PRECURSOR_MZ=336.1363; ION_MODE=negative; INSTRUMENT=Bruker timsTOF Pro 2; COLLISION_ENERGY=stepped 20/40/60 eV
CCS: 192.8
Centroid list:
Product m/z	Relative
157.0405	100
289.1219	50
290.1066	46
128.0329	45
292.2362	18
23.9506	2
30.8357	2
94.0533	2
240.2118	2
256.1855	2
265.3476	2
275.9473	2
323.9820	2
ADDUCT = [M-H]-
FORMULA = C19H19N3O3
SMILES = N#Cc1cccc(CNC(=O)N2CCOC(c3cccc(O)c3)C2)c1
